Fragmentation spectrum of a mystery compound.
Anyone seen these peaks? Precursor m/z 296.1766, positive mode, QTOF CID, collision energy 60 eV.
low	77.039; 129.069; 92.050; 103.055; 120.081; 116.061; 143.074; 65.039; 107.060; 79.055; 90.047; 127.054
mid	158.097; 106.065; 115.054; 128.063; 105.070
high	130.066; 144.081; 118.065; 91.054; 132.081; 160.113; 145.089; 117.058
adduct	[M+H]+
formula	C18H21N3O
groups	amide; aniline nitrogen; benzene ring; pyridine
smiles	C1CCCN(CC(=O)NCc2ccccn2)c2ccccc21
